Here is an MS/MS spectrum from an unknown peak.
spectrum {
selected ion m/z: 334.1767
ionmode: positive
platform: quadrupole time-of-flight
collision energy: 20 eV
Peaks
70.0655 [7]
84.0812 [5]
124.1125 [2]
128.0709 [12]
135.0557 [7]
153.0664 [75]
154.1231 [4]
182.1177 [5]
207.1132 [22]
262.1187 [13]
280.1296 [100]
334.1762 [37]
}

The [M+H]+ assignment implies a neutral mass of 334.1767 - 1.0073 = 333.1694 Da.
A 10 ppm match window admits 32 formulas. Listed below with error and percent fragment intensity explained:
C17H23N3O4 +1.7 ppm, 100%
C12H24ClN7O2 +4.3 ppm, 88%
C11H24N7O3P +4.8 ppm, 100%
Rather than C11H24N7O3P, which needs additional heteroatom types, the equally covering C17H23N3O4 is selected (+1.7 ppm, RDBE 8).
Top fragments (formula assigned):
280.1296 C13H18N3O4+, loss of C4H6
262.1187 C13H16N3O3+, loss of C4H8O
207.1132 C11H15N2O2+, loss of C6H9NO2
182.1177 C10H16NO2+, loss of C7H8N2O2
153.0664 C7H9N2O2+, loss of C10H15NO2
135.0557 C7H7N2O+, loss of C10H17NO3
128.0709 C6H10NO2+, loss of C11H14N2O2
84.0812 C5H10N+, loss of C12H14N2O4
70.0655 C4H8N+, loss of C13H16N2O4; pyrrolinium (proline/pyrrolidine immonium)
These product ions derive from CNC(=O)c1cc(OC2CCN(C(=O)COCC3CC3)C2)ccn1, molecular formula C17H23N3O4.
